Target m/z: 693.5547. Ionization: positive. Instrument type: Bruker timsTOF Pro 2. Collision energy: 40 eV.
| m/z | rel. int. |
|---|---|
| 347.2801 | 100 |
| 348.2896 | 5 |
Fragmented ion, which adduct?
[2M+H]+
Proposed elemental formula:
C20H34N4O
